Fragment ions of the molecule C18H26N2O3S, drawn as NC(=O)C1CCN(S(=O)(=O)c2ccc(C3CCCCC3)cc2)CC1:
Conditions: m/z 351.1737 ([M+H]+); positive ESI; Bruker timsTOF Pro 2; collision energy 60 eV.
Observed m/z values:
77.039 31
79.055 72
81.071 61
82.066 55
91.055 999
93.070 22
103.055 21
105.071 182
115.055 110
117.071 324
129.071 83
131.086 157
144.094 36
159.118 240
187.124 129
